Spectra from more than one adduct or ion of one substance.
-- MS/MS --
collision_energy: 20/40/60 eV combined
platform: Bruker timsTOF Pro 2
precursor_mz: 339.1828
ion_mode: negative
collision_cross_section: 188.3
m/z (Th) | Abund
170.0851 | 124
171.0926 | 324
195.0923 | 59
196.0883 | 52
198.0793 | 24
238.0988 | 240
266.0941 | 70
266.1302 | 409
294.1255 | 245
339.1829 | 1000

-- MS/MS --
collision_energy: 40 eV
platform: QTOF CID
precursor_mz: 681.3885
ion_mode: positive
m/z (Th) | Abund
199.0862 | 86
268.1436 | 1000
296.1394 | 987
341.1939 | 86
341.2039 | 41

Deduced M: 340.1901 from 339.1828 as [M-H]-, 340.1906 from 681.3885 as [2M+H]+.
Neutral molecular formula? C19H24N4O2
Which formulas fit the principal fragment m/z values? from the [M-H]- precursor, 294.1255 C17H16N3O2-; 266.1302 C16H16N3O-; 238.0988 C14H12N3O-; 171.0926 C11H11N2-; 170.0851 C11H10N2-
Propose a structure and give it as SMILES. Cc1cccc(-c2nc(C(=O)N3CCCC3C(=O)N(C)C)c(C)[nH]2)c1
